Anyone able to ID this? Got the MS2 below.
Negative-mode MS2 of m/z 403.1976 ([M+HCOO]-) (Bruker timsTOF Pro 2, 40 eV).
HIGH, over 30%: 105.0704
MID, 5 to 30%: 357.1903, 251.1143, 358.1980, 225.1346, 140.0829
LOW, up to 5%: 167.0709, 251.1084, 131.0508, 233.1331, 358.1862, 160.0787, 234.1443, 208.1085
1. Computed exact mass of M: 358.2005
2. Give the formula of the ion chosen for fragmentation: C20H27N4O5-
3. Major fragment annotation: 358.1980 C19H26N4O3-, 357.1903 C19H25N4O3-, 251.1143 C11H15N4O3-, 225.1346 C10H17N4O2-, 140.0829 C6H10N3O-, 131.0508 C9H7O-, 105.0704 C8H9-
4. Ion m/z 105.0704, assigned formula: C8H9-
5. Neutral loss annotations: CH2O2 (formic acid from the adduct) to 357.1903
6. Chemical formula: C19H26N4O3
7. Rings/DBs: 9
8. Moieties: amide, alcohol, benzene ring
9. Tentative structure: C(=O)(Cc1ccccc1C)NCC1CC(c2nn(C)c(=O)n2C)CC1O
